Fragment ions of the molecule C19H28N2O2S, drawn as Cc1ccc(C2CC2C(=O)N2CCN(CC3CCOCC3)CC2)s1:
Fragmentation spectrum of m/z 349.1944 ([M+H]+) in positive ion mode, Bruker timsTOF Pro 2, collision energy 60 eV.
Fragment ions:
77.0388 [15](C6H5+) 91.0546 [13](C7H7+) 93.0704 [9](C7H9+) 97.0113 [30](C5H5S+) 99.0812 [6](C6H11O+) 103.0549 [47] 121.0115 [9](C7H5S+) 121.0656 [11](C8H9O+) 122.0194 [29](C7H6S+) 131.0499 [50] 132.0576 [49] 135.0268 [8](C8H7S+) 137.0427 [55](C8H9S+) 147.0271 [34](C9H7S+) 150.0143 [100](C8H6OS+) 165.0371 [7](C9H9OS+)
